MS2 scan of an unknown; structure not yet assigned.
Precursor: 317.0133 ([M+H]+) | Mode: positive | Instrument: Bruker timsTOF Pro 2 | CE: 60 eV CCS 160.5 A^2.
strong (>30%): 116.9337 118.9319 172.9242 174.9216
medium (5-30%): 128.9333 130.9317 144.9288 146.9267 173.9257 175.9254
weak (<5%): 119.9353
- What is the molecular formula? C11H13BrN2O4
- Structure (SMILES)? O=C(c1occc1Br)N1CC(=O)N(CCOC)C1
- Library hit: 1-(3-bromofuran-2-carbonyl)-3-(2-methoxyethyl)imidazolidin-4-one
